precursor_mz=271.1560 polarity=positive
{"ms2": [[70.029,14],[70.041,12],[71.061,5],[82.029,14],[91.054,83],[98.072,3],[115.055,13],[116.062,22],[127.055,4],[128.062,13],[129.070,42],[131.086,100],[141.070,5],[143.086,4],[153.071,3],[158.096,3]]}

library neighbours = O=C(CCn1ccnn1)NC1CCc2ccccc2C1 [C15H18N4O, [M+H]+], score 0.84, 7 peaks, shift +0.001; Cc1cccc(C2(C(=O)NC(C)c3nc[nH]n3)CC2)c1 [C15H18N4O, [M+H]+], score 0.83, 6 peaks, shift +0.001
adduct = [M+H]+
formula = C15H18N4O
diagnostic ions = 91.054 = benzyl/tropylium
smiles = CCn1nncc1C(=O)NCC1Cc2ccccc2C1
name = N-[(2,3-dihydro-1H-inden-2-yl)methyl]-1-ethyl-1H-1,2,3-triazole-5-carboxamide
instrument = Bruker timsTOF Pro 2
collision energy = 40 eV
ccs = 162.1
